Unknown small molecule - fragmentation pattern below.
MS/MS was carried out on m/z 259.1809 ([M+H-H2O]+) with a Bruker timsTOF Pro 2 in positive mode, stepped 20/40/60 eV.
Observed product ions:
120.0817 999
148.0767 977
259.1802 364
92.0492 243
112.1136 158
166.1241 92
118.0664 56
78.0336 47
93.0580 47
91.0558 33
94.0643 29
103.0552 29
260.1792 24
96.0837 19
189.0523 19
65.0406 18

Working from [M+H-H2O]+: M = 259.1809 + 17.0033 = 276.1842 Da.
We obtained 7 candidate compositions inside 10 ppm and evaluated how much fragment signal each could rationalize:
C16H24N2O2 +1.5 ppm, 86%
C13H25FN2O3 -2.7 ppm, 12%
C14H29O3P -4.5 ppm, 0%
C9H21FN8O +7.1 ppm, 46%
Discriminating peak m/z 148.0767: C16H24N2O2 explains as C9H10NO+; C9H21FN8O has no candidate.
Fragment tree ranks C16H24N2O2 first (+1.5 ppm, RDBE 6).
Diagnostic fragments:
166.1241 C10H16NO+, loss of C6H7N
148.0767 C9H10NO+, loss of C7H13N
120.0817 C8H10N+, loss of C8H13NO
118.0664 C8H8N+, loss of C8H15NO
112.1136 C7H14N+, loss of C9H9NO
92.0492 C6H6N+, loss of C10H17NO
78.0336 C5H4N+, loss of C11H19NO
Likely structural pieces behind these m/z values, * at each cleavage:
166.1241 *CCC(=O)N1CCCC1C(*)(C)C
148.0767 *C(=O)CCCc1ccccn1
120.0817 *CCCc1ccccn1
118.0664 *CCCc1ccccn1
What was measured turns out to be C1(C(C)(C)O)CCCN1C(=O)CCCc1ccccn1, i.e. C16H24N2O2.
